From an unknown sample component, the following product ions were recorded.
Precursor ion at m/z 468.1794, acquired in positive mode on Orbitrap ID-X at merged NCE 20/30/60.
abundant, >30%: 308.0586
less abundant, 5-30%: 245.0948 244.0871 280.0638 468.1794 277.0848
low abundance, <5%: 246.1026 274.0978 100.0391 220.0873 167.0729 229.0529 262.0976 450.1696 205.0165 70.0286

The [M+H]+ assignment implies a neutral mass of 468.1794 - 1.0073 = 467.1721 Da.
formula_candidates=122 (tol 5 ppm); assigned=C24H26ClN5O3; error=-0.6 ppm; rdbe=14
What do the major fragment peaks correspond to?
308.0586 C17H11ClN3O+, loss of C7H16N2O2
280.0638 C16H11ClN3+, loss of C8H16N2O3
277.0848 C13H14ClN4O+, loss of C11H13NO2
274.0978 C17H12N3O+, loss of C7H15ClN2O2
246.1026 C16H12N3+, loss of C8H15ClN2O3
244.0871 C16H10N3+, loss of C8H17ClN2O3
100.0391 C4H6NO2+, loss of C20H21ClN4O
Matched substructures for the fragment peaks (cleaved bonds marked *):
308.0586 *C(=O)c1cnc(N(c2ccccc2)c2ccccc2Cl)nc1
280.0638 *c1cnc(N(c2ccccc2)c2ccccc2Cl)nc1
277.0848 *CCNC(=O)c1cnc(N(*)c2ccccc2Cl)nc1
274.0978 *C(=O)c1cnc(N(c2ccccc2)c2ccccc2*)nc1
So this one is Citarinostat, C24H26ClN5O3, with SMILES c1(C(=O)NCCCCCCC(=O)NO)cnc(N(c2ccccc2)c2ccccc2Cl)nc1.
